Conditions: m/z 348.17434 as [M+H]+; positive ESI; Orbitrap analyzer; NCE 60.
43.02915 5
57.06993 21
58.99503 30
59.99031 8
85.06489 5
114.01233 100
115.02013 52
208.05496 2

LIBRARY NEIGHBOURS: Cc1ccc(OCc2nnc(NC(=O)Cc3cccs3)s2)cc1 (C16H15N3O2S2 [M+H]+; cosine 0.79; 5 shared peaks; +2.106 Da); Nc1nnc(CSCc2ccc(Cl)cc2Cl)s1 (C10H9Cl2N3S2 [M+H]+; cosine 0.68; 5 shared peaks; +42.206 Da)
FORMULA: C18H25N3O2S
DIAGNOSTIC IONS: 57.06993 = butyl cation
RDBE: 8
SMILES: CCCCC(=O)Nc1nnc(COc2ccc(C(C)(C)C)cc2)s1
